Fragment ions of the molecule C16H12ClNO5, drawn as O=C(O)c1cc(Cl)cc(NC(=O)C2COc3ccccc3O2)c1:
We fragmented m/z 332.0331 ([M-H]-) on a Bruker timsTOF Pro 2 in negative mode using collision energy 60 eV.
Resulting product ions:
90.0353	17
108.0224	23
109.0297	100
118.0296	3
CCS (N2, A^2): 172.4
